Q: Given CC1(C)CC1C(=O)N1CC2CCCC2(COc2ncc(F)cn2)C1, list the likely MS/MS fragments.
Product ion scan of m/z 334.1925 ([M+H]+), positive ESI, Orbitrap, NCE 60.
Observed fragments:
pico 41.0384 intens. 3 | pico 69.0695 intens. 9 | pico 79.0538 intens. 7 | pico 95.0851 intens. 6 | pico 97.0643 intens. 27 | pico 107.0850 intens. 5 | pico 115.0297 intens. 4 | pico 124.1116 intens. 100 | pico 205.0760 intens. 11 | pico 206.0837 intens. 8 | pico 207.0916 intens. 37 | pico 292.1452 intens. 4
